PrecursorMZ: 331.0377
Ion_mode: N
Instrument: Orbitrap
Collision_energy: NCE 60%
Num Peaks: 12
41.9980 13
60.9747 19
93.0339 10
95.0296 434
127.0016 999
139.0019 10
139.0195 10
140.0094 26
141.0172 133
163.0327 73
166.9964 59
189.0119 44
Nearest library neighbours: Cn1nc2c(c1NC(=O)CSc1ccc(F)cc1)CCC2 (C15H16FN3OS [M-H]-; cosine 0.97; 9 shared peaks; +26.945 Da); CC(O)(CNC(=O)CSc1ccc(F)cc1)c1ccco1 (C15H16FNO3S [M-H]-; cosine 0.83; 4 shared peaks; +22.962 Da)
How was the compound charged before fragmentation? [M-H]-
MONOISOTOPIC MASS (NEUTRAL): 332.0453
Formula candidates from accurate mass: C11H6ClFN10 (+0.1 ppm), C16H13FN2OS2 (-1.1 ppm), C12H22Cl2O2S2 (+3.5 ppm); 57 CHNOPSFCl formulas within 5 ppm
Give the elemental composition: C16H13FN2OS2
Identify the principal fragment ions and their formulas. 189.0119 C9H5N2OS-, 95.0296 C6H4F-
Structure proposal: Cc1nc2cc(NC(=O)CSc3ccc(F)cc3)ccc2s1
